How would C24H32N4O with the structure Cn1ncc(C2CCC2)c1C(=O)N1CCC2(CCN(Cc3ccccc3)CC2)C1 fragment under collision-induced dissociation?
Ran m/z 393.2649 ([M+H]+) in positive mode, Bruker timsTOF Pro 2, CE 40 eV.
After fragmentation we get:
strong (>30%): 91.0548
medium (5-30%): 163.0869 167.1184 339.2190 365.2346 393.2669
weak (<5%): 122.0968 135.0924 199.0872
CCS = 204.8
